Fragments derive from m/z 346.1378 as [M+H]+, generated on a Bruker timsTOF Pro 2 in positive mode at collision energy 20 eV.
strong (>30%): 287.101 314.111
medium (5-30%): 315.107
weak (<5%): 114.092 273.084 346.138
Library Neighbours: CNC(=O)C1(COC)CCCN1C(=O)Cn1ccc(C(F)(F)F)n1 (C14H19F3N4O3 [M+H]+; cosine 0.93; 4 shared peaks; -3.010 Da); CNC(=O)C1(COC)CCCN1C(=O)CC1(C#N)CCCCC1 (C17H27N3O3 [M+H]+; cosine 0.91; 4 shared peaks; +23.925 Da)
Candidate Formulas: C15H18F3N3O3 (+1.4 ppm), C21H19N3S (+1.6 ppm), C14H29Cl2NO2S (+2.7 ppm), C18H17F2N3O2 (+4.8 ppm), C15H21ClF5N (+6.5 ppm); 67 CHNOPSFCl formulas within 10 ppm
Formula: C15H18F3N3O3
Neutral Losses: CH4O (methanol) to 314.111
Smiles: CNC(=O)C1(COC)CCCN1C(=O)c1ncccc1C(F)(F)F
